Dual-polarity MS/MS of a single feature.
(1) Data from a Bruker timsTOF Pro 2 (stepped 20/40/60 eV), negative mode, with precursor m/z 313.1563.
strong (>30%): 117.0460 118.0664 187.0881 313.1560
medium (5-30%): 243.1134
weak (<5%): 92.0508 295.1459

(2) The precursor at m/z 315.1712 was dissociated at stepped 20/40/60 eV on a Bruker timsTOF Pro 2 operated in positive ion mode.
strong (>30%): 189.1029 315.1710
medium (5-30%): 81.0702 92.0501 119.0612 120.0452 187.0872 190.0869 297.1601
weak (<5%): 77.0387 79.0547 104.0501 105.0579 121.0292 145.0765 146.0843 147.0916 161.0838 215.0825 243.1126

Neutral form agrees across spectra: 314.1636 from 313.1563 as [M-H]-; 314.1639 from 315.1712 as [M+H]+.
formula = C18H22N2O3
fragments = from the [M+H]+ precursor, 190.0869 C11H12NO2+, 189.1029 C11H13N2O+, 187.0872 C11H11N2O+, 120.0452 C7H6NO+, 81.0702 C6H9+
smiles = Cc1nc(-c2ccc(NC(=O)C3CCC(O)CC3)cc2)oc1C
